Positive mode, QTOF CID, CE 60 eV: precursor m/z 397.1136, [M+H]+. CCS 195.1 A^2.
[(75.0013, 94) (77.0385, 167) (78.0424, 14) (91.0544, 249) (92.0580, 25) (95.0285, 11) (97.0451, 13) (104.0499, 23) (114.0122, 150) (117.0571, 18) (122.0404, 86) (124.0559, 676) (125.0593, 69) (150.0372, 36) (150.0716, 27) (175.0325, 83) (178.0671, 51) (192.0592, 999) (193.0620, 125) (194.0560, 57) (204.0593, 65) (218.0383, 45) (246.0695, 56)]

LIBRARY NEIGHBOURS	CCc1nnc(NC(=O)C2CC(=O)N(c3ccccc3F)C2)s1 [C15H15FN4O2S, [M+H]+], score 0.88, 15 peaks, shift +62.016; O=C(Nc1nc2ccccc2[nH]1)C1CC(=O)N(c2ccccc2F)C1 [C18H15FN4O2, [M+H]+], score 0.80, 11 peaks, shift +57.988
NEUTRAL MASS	396.1056
FORMULA	C20H17FN4O2S
PRECURSOR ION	C20H18FN4O2S+
DIAGNOSTIC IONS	91.0544 = benzyl/tropylium, 77.0385 = phenyl
SMILES	O=C(Nc1nnc(Cc2ccccc2)s1)C1CC(=O)N(c2ccccc2F)C1
